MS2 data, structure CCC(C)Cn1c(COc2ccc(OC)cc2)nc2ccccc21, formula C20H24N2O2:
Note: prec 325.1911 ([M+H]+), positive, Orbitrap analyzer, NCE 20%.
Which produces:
high (>30%):
132.0681 187.1229 325.1909
mid (5-30%):
145.0760 146.0838 201.1386 202.1464 255.1128
